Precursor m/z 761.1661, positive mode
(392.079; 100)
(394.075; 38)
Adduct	[2M+Na]+
Neutral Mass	369.0880
Formula	C19H16ClN3O3
Instrument	Bruker timsTOF Pro 2
Collision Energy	20 eV
Ccs	261.7
